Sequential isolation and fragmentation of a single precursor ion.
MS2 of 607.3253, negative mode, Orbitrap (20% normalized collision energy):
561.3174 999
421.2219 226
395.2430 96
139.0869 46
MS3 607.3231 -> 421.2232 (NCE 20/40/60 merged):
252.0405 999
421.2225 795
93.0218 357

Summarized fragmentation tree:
C32H43N6O6- -(C8H14N2O3)-> C24H29N4O3-
Note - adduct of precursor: [M+HCOO]-. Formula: C31H42N6O4. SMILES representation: CCN1C(C)(C)CC(Oc2ccc(C(=O)Nc3ccc(NC(=O)Nc4cc(C(C)(C)C)on4)cc3)nc2)CC1(C)C.
